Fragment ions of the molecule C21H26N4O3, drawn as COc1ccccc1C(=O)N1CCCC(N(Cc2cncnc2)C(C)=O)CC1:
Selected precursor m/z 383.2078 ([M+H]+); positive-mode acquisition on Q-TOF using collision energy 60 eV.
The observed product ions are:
mzs = [135.0447,120.0209,105.0336,92.0258,79.0542,77.0386];
intensities = [999,34,37,137,46,436];
ann = ["C8H7O2+","","C7H5O+","","C6H7+","C6H5+"]
